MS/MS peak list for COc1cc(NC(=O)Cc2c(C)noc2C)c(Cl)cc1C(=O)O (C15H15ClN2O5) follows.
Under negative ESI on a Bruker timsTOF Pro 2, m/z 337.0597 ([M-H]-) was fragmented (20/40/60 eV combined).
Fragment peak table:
105.022 / 0.05
110.061 / 0.07 <C6H8NO->
118.030 / 0.04 <C7H4NO->
140.999 / 0.11
146.024 / 0.03 <C8H4NO2->
151.991 / 0.11 <C7H3ClNO->
156.023 / 0.13 <C7H7ClNO->
167.986 / 0.18 <C7H3ClNO2->
182.002 / 0.13 <C8H5ClNO2->
200.012 / 0.07 <C8H7ClNO3->
211.976 / 0.09 <C8H3ClNO4->
225.990 / 0.02 <C9H5ClNO4->
227.082 / 0.06 <C13H11N2O2->
293.070 / 0.03 <C14H14ClN2O3->
337.060 / 1.00 <C15H14ClN2O5->
